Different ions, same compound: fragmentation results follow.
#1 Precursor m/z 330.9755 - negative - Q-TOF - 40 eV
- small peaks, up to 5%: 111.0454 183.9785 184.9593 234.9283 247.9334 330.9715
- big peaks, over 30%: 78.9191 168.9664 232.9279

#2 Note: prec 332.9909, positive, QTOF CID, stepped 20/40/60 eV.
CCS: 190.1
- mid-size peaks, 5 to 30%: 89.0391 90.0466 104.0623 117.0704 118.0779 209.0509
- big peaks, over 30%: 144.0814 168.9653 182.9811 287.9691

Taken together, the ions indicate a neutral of 331.9828 from 330.9755 as [M-H]-, 331.9836 from 332.9909 as [M+H]+.
{"formula": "C11H13BrN2O3S", "fragments": "from the [M+H]+ precursor, 287.9691 C10H11BrNO2S+, 209.0509 C10H11NO2S+, 168.9653 C7H6Br+, 90.0466 C7H6+, 89.0391 C7H5+", "smiles": "Cc1cc(Br)ccc1S(=O)(=O)NC1(C(N)=O)CC1", "name": "1-(4-bromo-2-methylbenzenesulfonamido)cyclopropane-1-carboxamide"}
